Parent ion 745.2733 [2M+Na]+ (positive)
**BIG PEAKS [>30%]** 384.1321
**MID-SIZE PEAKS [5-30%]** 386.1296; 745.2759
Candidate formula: C16H20ClN7O
Instrument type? Bruker timsTOF Pro 2
CE: 20/40/60 eV combined
Collision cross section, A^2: 258.7
